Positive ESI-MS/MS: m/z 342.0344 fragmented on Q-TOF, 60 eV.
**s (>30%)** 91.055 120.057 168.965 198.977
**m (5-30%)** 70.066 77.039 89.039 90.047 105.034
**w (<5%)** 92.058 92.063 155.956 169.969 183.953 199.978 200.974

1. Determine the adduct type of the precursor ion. [M+H]+
2. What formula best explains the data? C14H16BrNO4
3. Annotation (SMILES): COc1ccc(Br)c(CC(=O)N(CC(=O)O)C2CC2)c1
